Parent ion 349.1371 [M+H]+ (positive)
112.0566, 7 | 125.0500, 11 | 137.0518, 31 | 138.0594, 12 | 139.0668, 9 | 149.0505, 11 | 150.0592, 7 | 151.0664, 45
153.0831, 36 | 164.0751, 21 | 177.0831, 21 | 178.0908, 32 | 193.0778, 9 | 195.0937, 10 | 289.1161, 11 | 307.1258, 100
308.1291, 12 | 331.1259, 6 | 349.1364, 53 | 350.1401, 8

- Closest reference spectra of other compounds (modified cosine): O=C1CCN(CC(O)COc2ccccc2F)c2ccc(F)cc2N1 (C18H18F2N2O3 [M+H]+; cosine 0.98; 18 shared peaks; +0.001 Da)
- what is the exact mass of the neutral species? 348.1285
- Formulas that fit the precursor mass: C10H25N2O9P (+0.2 ppm), C18H18F2N2O3 (+3.7 ppm), C21H17FN2O2 (+6.9 ppm), C9H22ClFN6O5 (-7.5 ppm); 86 CHNOPSFCl formulas within 10 ppm
- What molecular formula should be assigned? C18H18F2N2O3
- formula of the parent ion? C18H19F2N2O3+
- Write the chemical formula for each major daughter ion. 307.1258 C16H17F2N2O2+; 289.1161 C16H15F2N2O+; 151.0664 C8H8FN2+
- The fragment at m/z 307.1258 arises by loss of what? C2H2O
- Present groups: lactam; alcohol; aniline nitrogen; benzene ring; aryl fluoride
- Structural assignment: O=C1CCN(CC(O)COc2ccc(F)cc2)c2ccc(F)cc2N1
- Instrument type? Bruker timsTOF Pro 2
- CE: 20/40/60 eV combined
- CCS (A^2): 178.2
